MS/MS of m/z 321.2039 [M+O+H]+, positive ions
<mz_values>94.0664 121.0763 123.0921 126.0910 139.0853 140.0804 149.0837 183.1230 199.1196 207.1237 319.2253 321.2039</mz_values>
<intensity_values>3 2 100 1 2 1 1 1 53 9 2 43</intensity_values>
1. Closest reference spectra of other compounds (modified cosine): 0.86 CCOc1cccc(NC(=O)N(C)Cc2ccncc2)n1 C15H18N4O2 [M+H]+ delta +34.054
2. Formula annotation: C15H24N6O
3. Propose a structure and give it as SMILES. COC1CN(CCn2nc(C)cc2C)CC1c1cn(C)nn1
4. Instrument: Bruker timsTOF Pro 2
5. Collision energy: 20 eV
6. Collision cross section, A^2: 176.3
